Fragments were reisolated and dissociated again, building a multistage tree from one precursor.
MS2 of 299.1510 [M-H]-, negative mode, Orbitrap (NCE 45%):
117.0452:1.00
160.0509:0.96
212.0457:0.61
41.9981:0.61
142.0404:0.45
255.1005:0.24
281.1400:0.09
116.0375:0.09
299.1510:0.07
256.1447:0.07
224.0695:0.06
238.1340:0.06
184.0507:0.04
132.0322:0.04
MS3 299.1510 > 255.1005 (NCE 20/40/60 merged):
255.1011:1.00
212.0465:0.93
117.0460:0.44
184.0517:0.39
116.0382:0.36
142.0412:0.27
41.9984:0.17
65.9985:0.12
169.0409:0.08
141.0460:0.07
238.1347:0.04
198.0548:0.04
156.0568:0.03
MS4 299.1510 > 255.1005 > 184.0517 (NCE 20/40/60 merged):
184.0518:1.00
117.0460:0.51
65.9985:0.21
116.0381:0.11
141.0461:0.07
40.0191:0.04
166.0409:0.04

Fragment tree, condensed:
C16H19N4O2- -(C2H6N)-> C14H13N3O2- -(C4H7O)-> C10H6N3O-
formula	C16H20N4O2
smiles	CC(C)CC1C(=O)NCCN1C(=O)c1cc2cnccc2[nH]1
